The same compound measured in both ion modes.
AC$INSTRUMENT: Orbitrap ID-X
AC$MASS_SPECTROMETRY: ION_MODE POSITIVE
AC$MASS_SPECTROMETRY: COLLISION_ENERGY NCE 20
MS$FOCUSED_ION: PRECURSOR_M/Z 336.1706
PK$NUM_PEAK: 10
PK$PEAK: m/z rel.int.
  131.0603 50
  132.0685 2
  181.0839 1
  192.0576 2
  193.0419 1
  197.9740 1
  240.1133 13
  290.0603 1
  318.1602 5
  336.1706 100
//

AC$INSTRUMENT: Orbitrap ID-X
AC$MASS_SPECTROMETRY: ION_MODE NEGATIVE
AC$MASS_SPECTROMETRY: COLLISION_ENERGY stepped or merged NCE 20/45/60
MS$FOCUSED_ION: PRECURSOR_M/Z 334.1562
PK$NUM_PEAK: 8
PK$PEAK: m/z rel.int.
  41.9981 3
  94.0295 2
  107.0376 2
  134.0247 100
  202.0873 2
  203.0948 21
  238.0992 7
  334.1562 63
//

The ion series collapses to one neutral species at 335.1633 from 336.1706 as [M+H]+, 335.1635 from 334.1562 as [M-H]-.
1. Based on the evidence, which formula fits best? C20H21N3O2
2. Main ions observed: from the [M+H]+ precursor, 318.1602 C20H20N3O+, 240.1133 C14H14N3O+, 131.0603 C8H7N2+
3. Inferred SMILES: O=C(Nc1cccc(OCc2cn3ccccc3n2)c1)C1CCCC1
